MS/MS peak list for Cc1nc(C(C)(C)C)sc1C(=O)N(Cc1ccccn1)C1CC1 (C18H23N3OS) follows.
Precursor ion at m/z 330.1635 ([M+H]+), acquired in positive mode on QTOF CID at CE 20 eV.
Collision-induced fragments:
{"mass_to_charge": [175.087,182.064,184.061,330.164],
 "ab": [6,100,5,36]}
